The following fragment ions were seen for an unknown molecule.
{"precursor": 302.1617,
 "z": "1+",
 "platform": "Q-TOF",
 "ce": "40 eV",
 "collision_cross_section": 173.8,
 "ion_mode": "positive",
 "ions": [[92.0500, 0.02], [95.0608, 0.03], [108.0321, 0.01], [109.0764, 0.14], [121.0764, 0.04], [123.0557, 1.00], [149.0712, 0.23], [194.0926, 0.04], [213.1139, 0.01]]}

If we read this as [M+H]+, the neutral should be 302.1617 - 1.0073 = 301.1544 Da.
Against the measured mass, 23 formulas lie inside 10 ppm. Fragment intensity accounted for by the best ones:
C15H19N5O2 +1.8 ppm, 100%
C12H20FN5O3 -2.0 ppm, 99%
C13H24N3O3P -3.7 ppm, 100%
C10H20ClN9 +4.7 ppm, 99%
C12H23N5O2S -9.4 ppm, 99%
Rather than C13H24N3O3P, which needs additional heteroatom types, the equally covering C15H19N5O2 is selected (+1.8 ppm, RDBE 9).
Product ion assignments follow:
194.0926 C9H12N3O2+, loss of C6H8N2
149.0712 C8H9N2O+, loss of C7H11N3O
123.0557 C6H7N2O+, loss of C9H13N3O
121.0764 C7H9N2+, loss of C8H11N3O2
109.0764 C6H9N2+, loss of C9H11N3O2
Structural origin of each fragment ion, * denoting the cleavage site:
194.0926 *C(=O)CN(C)C(=O)c1cn[nH]c1CC
149.0712 *CC(=O)Nc1cc(C)ccn1
123.0557 *C(=O)c1cn[nH]c1CC
109.0764 *Nc1cc(C)ccn1
Annotated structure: 2-[1-(5-ethyl-1H-pyrazol-4-yl)-N-methylformamido]-N-(4-methylpyridin-2-yl)acetamide (C15H19N5O2), CCc1[nH]ncc1C(=O)N(C)CC(=O)Nc1cc(C)ccn1
